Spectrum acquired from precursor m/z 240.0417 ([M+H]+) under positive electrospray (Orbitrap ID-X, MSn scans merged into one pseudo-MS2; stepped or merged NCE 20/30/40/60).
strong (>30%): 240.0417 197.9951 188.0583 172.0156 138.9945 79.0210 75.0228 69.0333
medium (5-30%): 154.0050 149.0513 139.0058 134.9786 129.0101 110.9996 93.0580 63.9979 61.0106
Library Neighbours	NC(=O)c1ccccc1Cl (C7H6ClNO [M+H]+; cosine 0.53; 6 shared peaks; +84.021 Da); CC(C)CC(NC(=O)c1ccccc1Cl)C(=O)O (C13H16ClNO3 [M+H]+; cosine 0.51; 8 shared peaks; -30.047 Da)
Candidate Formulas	C9H6FN3O4 (+0.8 ppm), C9H12ClF2NS (-1.2 ppm), C10H10NO4P (-1.3 ppm), C11H10ClNO3 (-2.1 ppm), C10H2FN7 (-4.8 ppm); 10 CHNOPSFCl formulas within 5 ppm
Formula	C11H10ClNO3
Groups	carboxylic acid; amide; benzene ring; aryl chloride
Smiles	O=C(O)c1ccc(NC(=O)C2CC2)cc1Cl
